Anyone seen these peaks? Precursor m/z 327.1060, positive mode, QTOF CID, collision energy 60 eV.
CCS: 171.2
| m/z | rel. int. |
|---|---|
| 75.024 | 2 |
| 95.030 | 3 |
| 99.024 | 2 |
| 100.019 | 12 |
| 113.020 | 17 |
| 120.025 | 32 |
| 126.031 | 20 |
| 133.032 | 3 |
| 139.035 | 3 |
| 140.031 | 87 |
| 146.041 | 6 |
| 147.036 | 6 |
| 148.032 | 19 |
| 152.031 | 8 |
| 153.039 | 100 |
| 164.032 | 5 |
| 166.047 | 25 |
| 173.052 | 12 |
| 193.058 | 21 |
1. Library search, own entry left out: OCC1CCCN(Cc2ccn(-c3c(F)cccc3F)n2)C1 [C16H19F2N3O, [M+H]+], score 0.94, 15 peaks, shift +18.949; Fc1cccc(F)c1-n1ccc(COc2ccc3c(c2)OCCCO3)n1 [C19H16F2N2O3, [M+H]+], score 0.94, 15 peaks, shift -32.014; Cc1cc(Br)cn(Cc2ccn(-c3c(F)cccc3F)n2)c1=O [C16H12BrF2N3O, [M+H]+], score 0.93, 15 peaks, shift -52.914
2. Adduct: [M+H]+
3. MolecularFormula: C17H12F2N4O
4. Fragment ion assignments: 193.058 C10H7F2N2+; 164.032 C9H4F2N+; 113.020 C6H3F2+
5. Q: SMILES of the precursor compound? Cc1ccn(Cc2ccn(-c3c(F)cccc3F)n2)c(=O)c1C#N
6. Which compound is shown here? 1-{[1-(2,6-difluorophenyl)-1H-pyrazol-3-yl]methyl}-4-methyl-2-oxo-1,2-dihydropyridine-3-carbonitrile
